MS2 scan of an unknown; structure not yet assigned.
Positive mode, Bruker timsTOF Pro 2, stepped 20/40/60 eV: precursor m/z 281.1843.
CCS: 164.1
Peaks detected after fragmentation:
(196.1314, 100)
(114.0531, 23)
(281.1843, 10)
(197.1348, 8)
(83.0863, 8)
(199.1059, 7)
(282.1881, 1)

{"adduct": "[M+H]+", "formula": "C13H23F3N2O", "smiles": "C1CCCC(N(CCC(F)(F)F)C(=O)C(N)CC)C1"}
